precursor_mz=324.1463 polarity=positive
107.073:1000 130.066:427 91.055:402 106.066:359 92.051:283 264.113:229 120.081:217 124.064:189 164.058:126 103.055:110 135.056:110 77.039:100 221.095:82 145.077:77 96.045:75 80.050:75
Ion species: [M+H]+. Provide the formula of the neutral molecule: C17H17N5O2. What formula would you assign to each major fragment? 135.056 C7H7N2O+; 106.066 C7H8N+; 92.051 C6H6N+; 91.055 C7H7+; 80.050 C5H6N+; 77.039 C6H5+. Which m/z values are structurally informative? 77.039 = phenyl. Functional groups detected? amide, methoxy, benzene ring, pyridine. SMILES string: COc1ccc(C)nc1NC(=O)c1cn(-c2cccc(C)c2)nn1. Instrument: Bruker timsTOF Pro 2. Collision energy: 60 eV. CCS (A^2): 181.8.
